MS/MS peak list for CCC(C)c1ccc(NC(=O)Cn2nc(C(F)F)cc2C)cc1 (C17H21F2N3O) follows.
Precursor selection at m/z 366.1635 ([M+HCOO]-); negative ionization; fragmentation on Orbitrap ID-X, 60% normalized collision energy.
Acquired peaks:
'105.045' '0.09' = C6H5N2-, '111.036' '0.08' = C5H4FN2-, '125.051' '1.00' = C6H6FN2-, '131.042' '0.12' = C5H5F2N2-, '145.058' '0.14' = C6H7F2N2-, '148.112' '0.08' = C10H14N-, '151.031' '0.14', '171.037' '0.08'
